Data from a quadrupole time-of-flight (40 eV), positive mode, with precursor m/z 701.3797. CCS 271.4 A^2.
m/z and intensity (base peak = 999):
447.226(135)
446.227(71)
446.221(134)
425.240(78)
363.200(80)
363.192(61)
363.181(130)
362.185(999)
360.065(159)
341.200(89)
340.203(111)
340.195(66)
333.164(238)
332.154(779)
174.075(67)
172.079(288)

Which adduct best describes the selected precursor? [2M+Na]+
Exact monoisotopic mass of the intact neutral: 339.1947
Which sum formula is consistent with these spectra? C20H25N3O2
Groups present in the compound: amide; benzene ring
Inferred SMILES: Cc1nnc(-c2cccc(C(=O)N(CC3CC3)C3CCCCC3)c2)o1
What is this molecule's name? N-cyclohexyl-N-(cyclopropylmethyl)-3-(5-methyl-1,3,4-oxadiazol-2-yl)benzamide
